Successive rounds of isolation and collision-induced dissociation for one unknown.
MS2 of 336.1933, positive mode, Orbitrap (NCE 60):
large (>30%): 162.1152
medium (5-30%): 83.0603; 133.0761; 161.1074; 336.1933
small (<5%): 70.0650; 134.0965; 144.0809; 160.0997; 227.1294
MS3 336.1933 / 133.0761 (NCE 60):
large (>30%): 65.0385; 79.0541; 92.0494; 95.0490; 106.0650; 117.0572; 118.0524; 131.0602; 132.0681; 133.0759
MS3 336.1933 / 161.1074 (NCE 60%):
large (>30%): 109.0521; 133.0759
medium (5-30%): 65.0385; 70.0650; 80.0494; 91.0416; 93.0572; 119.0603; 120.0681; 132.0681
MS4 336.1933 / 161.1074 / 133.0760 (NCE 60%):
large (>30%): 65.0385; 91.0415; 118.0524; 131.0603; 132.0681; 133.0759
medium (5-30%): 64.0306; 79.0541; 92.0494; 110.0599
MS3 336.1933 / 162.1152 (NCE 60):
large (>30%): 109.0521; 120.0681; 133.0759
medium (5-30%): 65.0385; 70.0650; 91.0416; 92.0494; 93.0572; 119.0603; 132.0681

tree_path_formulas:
C18H22N7+, minus C10H13N5 gives C8H9N2+
C18H22N7+, minus C8H9N5 gives C10H13N2+, minus C2H4 gives C8H9N2+
C18H22N7+, minus C8H8N5 gives C10H14N2+
1. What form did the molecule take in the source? [M+H]+
2. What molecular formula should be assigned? C18H21N7
3. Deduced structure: c1nc(NCc2ccnc(N3CCCC3)c2)cc(-n2ccnc2C)n1
4. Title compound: 6-(2-methyl-1H-imidazol-1-yl)-N-{[2-(pyrrolidin-1-yl)pyridin-4-yl]methyl}pyrimidin-4-amine
